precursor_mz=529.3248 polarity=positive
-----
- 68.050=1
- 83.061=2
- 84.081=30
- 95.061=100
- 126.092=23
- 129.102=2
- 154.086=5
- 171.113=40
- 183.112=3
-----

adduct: [2M+H]+
neutral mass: 264.1586
formula: C13H20N4O2
fragments: 183.112 C9H15N2O2+, 171.113 C8H15N2O2+, 154.086 C8H12NO2+, 126.092 C7H12NO+, 95.061 C5H7N2+, 84.081 C5H10N+
smiles: O=C(C)N1CCC(C)(C(=O)NCc2c[nH]nc2C)C1
name: 1-acetyl-3-methyl-N-[(3-methyl-1H-pyrazol-4-yl)methyl]pyrrolidine-3-carboxamide
instrument: Bruker timsTOF Pro 2
collision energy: 60 eV
ccs: 221.2
